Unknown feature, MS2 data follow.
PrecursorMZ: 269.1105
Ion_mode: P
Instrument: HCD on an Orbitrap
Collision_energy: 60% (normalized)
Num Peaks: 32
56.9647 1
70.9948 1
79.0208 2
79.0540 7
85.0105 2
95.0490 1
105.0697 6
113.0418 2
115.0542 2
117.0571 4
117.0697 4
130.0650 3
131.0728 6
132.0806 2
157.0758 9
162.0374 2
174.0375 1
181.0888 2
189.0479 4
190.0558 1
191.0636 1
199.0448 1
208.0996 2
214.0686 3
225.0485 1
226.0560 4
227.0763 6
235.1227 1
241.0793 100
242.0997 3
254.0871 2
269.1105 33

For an [M+H]+ ion, the uncharged species has mass 269.1105 - 1.0073 = 268.1032 Da.
Formula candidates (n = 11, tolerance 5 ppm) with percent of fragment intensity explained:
C8H12N8O3 0.0 ppm, 77%
C16H16N2S -0.7 ppm, 97%
C6H14F2N8S +0.8 ppm, 90%
best_formula=C16H16N2S ppm_error=-0.7 rdbe=10
Given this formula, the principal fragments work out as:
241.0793 C14H13N2S+, loss of ethylene (C2H4)
226.0560 C13H10N2S+, loss of C3H7
79.0540 C6H7+, loss of C10H10N2S
Give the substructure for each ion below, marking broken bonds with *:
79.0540 *c1ccc(*)cc1
Compound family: Imidazoles
Identified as Pifithrin-Beta (C16H16N2S); SMILES: c1cc(-c2cn3c4c(sc3n2)CCCC4)ccc1C
